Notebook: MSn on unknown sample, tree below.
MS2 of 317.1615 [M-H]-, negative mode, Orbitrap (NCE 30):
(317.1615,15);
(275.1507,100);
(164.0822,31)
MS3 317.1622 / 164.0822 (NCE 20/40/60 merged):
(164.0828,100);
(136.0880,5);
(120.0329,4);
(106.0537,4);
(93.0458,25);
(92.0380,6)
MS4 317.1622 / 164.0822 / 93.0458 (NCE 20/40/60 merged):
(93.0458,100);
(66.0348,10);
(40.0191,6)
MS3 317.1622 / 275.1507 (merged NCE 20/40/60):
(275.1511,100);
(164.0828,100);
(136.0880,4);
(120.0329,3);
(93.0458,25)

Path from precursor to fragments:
C16H21N4O3-, minus C8H11NO2 gives C8H10N3O-, minus C3H5NO gives C5H5N2-
C16H21N4O3-, minus C2H2O gives C14H19N4O2-
{"formula": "C16H22N4O3", "smiles": "c1(NC(=O)C2CCCN(C(C)=O)C2)cc(C(=O)N(C)C)ccn1"}
